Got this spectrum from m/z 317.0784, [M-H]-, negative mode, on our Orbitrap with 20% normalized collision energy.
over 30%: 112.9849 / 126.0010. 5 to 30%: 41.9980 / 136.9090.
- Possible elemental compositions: C16H18N2OS2 (-1.2 ppm), C10H15ClN6O4 (+4.2 ppm), C16H12F6 (+4.3 ppm); 37 CHNOPSFCl formulas within 5 ppm
- Top-ranked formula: C16H18N2OS2
- Formula, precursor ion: C16H17N2OS2-
- Write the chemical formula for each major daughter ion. 41.9980 CNO-
- Indicative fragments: 41.9980 = cyanate
- Degrees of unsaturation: 9
- Groups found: amide; aniline nitrogen; benzene ring; thiophene
- Which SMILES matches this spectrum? CCC(C)c1ccccc1NC(=S)NC(=O)c1cccs1
